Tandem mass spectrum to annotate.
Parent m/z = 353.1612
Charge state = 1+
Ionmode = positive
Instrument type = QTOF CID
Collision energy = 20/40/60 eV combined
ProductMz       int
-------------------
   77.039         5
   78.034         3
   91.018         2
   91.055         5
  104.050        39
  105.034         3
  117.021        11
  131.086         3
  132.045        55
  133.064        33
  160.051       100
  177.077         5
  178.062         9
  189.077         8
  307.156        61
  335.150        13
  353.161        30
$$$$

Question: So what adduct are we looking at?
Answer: [M+H]+
Question: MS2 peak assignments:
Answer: 335.150 C19H19N4O2+; 307.156 C18H19N4O+; 160.051 C8H6N3O+; 133.064 C9H9O+; 132.045 C8H6NO+
Question: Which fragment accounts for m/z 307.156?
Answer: C18H19N4O+
Question: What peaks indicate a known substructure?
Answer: 105.034 = benzoyl; 77.039 = phenyl
Question: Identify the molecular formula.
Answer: C19H20N4O3
Question: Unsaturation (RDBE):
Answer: 12
Question: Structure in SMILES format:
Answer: CCC(CNC(=O)c1ccc2c(c1)nnn2C)(C(=O)O)c1ccccc1
